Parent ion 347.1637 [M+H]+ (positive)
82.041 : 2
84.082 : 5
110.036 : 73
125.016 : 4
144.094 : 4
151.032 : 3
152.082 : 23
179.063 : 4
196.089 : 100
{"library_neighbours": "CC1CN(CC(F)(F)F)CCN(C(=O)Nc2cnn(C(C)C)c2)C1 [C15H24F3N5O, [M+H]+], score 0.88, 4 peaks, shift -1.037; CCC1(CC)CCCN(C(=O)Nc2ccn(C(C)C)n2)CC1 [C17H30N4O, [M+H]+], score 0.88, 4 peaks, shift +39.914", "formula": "C18H23ClN4O", "diagnostic_ions": "125.016 = chlorobenzyl; 84.082 = tetrahydropyridinium (piperidine type)", "smiles": "CC(C)n1ccc(NC(=O)N2CCC(c3cccc(Cl)c3)CC2)n1", "instrument": "Bruker timsTOF Pro 2", "collision_energy": "40 eV", "ccs": "192.1"}
